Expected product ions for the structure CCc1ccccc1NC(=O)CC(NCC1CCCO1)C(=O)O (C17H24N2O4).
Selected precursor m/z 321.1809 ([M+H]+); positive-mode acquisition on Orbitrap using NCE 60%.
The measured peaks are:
43.018 = 55
44.049 = 28
56.049 = 28
57.070 = 43
67.054 = 78
68.049 = 50
71.049 = 91
83.049 = 24
84.080 = 78
85.064 = 100
88.039 = 41
94.065 = 71
112.075 = 65
114.055 = 82
122.096 = 85
130.065 = 26
